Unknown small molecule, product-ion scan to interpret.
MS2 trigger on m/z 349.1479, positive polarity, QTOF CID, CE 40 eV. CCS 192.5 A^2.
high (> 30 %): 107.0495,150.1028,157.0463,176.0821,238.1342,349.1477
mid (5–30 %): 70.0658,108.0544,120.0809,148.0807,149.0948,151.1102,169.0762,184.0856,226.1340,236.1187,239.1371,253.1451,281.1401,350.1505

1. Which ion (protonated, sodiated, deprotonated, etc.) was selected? [M+H]+
2. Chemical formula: C17H18F2N4O2
3. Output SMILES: O=C(NCc1ccc(OC(F)F)cc1)c1ccc(N2CCCC2)nn1
4. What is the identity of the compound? N-{[4-(difluoromethoxy)phenyl]methyl}-6-(pyrrolidin-1-yl)pyridazine-3-carboxamide
